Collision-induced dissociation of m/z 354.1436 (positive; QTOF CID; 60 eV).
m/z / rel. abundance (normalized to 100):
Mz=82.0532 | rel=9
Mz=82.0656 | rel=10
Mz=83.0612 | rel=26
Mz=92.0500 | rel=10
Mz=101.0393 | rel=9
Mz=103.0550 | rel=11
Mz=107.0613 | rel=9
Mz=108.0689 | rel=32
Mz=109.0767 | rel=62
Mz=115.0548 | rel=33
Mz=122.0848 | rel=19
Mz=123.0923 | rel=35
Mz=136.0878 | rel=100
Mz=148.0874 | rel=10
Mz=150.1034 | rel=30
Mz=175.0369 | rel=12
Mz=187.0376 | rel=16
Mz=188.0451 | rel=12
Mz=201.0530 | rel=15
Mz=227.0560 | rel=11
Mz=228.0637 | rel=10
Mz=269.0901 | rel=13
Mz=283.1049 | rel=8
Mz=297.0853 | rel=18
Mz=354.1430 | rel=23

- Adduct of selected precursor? [M+H]+
- Neutral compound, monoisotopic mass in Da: 353.1351
- Formula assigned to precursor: C17H19F3N3O2+
- Note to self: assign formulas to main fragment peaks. 228.0637 C11H9F3NO+; 227.0560 C11H8F3NO+; 201.0530 C10H8F3O+; 187.0376 C9H6F3O+; 175.0369 C8H6F3O+; 148.0874 C8H10N3+; 115.0548 C9H7+; 92.0500 C6H6N+
- The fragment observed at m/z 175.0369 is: C8H6F3O+
- For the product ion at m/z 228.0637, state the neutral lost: C6H10N2O
- Neutral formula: C17H18F3N3O2
- Unsaturation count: 9
- Substructures: aniline nitrogen; benzene ring; morpholine; pyrimidine; trifluoromethyl
- Connectivity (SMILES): Cc1cc(N2CCOC(c3cccc(OC(F)(F)F)c3)C2)nc(C)n1
